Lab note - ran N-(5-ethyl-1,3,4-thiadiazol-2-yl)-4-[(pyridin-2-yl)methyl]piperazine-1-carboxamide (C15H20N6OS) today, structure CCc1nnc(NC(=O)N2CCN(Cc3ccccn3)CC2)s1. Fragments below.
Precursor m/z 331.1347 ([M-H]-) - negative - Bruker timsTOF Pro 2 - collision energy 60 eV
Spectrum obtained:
244.115 100
151.064 45
125.056 33
92.050 18 C6H6N-
151.057 17
CCS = 267.6
